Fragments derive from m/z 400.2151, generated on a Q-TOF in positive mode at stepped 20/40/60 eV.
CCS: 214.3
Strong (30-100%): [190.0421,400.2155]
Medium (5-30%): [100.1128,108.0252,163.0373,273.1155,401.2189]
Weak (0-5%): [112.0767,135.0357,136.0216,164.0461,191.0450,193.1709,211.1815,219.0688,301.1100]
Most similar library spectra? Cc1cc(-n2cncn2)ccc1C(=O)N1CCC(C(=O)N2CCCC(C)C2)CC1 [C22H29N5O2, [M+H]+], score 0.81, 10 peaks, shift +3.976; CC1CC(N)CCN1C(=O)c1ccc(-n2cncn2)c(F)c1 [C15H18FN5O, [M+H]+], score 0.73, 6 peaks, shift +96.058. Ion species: [M+H]+. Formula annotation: C21H26FN5O2. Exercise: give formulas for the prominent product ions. 301.1100 C15H14FN4O2+; 273.1155 C14H14FN4O+; 190.0421 C9H5FN3O+; 136.0216 C7H3FNO+; 108.0252 C6H3FN+; 100.1128 C6H14N+. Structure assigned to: 1-{1-[3-fluoro-4-(1H-1,2,4-triazol-1-yl)benzoyl]piperidine-4-carbonyl}-3-methylpiperidine. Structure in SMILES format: CC1CCCN(C(=O)C2CCN(C(=O)c3ccc(-n4cncn4)c(F)c3)CC2)C1.
